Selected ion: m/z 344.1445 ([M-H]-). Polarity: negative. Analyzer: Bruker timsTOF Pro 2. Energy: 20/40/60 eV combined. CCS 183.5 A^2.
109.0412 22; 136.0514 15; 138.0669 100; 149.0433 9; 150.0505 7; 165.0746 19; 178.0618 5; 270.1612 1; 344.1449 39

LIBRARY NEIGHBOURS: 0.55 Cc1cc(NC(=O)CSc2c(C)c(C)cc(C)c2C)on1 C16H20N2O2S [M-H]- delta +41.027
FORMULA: C18H23N3O2S
SMILES: O=c1cc(C)nc(CNC(=O)CSc2ccc(C(C)(C)C)cc2)[nH]1
